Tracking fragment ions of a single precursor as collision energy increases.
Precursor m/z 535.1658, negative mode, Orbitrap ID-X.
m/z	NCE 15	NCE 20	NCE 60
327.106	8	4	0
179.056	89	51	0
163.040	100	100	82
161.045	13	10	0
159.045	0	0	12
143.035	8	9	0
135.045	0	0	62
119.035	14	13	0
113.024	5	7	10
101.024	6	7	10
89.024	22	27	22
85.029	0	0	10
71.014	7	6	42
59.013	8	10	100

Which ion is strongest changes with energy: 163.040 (C9H7O3-) at the low end, 59.013 (C2H3O2-) at the high end.
1. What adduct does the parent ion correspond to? [M+HCOO]-
2. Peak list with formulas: 179.056 C6H11O6-; 163.040 C9H7O3-; 161.045 C6H9O5-; 159.045 C10H7O2-; 135.045 C8H7O2-; 119.035 C4H7O4-; 101.024 C4H5O3-; 89.024 C3H5O3-
3. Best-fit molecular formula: C21H30O13
4. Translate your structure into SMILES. CC1=CC(=O)C2(OC3OC(C)C(O)C(O)C3O)C=COC(OC3OC(CO)C(O)C(O)C3O)C12
5. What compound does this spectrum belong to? Teucardoside
6. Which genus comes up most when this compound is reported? Teucrium
